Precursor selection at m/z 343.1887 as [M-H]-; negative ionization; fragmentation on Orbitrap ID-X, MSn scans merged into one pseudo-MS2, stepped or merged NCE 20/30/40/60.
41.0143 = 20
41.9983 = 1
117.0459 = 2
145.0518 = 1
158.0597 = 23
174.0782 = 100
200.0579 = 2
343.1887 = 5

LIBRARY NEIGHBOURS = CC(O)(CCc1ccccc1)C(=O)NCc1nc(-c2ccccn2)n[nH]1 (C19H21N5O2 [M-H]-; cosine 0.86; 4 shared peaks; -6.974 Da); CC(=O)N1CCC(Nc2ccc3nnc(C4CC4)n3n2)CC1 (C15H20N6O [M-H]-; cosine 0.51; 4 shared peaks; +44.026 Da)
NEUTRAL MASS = 344.1961
FORMULA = C17H24N6O2
FRAGMENTS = 174.0782 C8H8N5-, 158.0597 C8H6N4-, 41.0143 CHN2-
SMILES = COCCC1(NC(=O)NCc2nc(-c3ccccn3)n[nH]2)CCCC1
